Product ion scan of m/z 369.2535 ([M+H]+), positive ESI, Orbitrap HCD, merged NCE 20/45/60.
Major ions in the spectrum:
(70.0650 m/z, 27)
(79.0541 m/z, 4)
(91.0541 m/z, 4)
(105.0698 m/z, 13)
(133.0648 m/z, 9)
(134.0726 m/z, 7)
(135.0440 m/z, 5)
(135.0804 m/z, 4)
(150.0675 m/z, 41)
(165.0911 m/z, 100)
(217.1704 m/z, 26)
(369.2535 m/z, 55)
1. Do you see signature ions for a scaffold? 91.0541 = benzyl/tropylium
2. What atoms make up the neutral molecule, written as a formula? C23H32N2O2
3. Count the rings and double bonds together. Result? 9
4. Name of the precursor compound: Cutamesine
5. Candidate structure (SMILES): COc1ccc(CCN2CCN(CCCc3ccccc3)CC2)cc1OC
